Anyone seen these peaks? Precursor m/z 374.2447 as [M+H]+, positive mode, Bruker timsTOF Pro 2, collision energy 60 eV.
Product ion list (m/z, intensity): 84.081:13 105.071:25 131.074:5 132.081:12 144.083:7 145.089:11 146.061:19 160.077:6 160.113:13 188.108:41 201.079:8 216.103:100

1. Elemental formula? C21H31N3O3
2. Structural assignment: Cc1ccc(N2CCC(C(=O)N3CCC(OCCCN)CC3)C2=O)cc1C
